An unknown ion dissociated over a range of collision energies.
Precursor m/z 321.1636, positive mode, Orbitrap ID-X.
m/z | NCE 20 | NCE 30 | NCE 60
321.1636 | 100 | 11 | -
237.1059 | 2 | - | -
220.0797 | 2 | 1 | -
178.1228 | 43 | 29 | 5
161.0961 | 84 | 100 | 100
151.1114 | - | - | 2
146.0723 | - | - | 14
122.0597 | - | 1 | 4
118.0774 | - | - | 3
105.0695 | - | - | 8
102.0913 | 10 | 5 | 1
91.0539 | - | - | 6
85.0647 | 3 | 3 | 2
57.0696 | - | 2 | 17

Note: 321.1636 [C17H25N2O2S+] is the top peak at low CE, replaced by 161.0961 [C11H13O+] once the energy is high.
ADDUCT: [M+H]+
FRAGMENTS: 178.1228 C11H16NO+, 161.0961 C11H13O+, 146.0723 C10H10O+, 57.0696 C4H9+
FORMULA: C17H24N2O2S
SMILES: CC(C)(C)c1ccc(C(=O)NC(=S)NCC2CCCO2)cc1
